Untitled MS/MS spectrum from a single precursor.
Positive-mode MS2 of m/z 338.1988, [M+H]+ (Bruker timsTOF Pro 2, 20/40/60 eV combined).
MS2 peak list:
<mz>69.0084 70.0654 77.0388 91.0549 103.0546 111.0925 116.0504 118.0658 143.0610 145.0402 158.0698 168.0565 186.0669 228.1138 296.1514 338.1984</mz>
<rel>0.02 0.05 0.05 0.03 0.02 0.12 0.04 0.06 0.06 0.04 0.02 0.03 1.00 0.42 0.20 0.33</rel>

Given [M+H]+, one obtains M = 338.1988 - 1.0073 = 337.1915 Da.
Neutral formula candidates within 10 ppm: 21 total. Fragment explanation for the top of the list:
C16H24FN5O2 +0.4 ppm, 23%
C11H25ClFN9 +2.9 ppm, 84%
C19H23N5O +3.7 ppm, 99%
C11H27N7O3S +5.7 ppm, 38%
C14H23F4N5 +7.6 ppm, 86%
C19H23N5O explains the most fragment signal, so it is taken as the formula (+3.7 ppm, 11 rings plus double bonds).
Here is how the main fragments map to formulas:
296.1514 C16H18N5O+, loss of propene (C3H6)
228.1138 C13H14N3O+, loss of C6H10N2
186.0669 C10H8N3O+, loss of C9H16N2
168.0565 C10H6N3+, loss of C9H18N2O
143.0610 C9H7N2+, loss of C10H17N3O
111.0925 C6H11N2+, loss of C13H13N3O
77.0388 C6H5+, loss of C13H19N5O; phenyl
70.0654 C4H8N+, loss of C15H16N4O
Parts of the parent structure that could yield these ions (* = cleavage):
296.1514 *N(CCC#N)C(=O)Nc1cc(-c2ccccc2)nn1C(C)C
228.1138 *C(=O)Nc1cc(-c2ccccc2)nn1C(C)C
186.0669 *C(=O)Nc1cc(-c2ccccc2)nn1*
143.0610 *c1cc(-c2ccccc2)nn1*
Confirmed: CC(C)n1nc(-c2ccccc2)cc1NC(=O)N(CCC#N)C1CC1 (C19H23N5O).
